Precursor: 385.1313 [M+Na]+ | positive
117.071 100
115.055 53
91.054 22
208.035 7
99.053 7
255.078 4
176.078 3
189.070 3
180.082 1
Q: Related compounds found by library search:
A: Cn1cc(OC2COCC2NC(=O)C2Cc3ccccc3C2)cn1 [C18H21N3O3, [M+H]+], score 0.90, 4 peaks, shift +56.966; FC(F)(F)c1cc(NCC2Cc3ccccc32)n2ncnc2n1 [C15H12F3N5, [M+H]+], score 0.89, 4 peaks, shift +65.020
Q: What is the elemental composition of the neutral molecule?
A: C17H22N4O3S
Q: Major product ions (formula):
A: 176.078 C7H11N3NaO+, 117.071 C9H9+, 91.054 C7H7+
Q: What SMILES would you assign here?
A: COCc1nc2n(n1)CCCC2NS(=O)(=O)C1Cc2ccccc2C1
Q: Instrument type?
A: Bruker timsTOF Pro 2
Q: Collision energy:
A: 60 eV
Q: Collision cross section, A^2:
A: 186.3
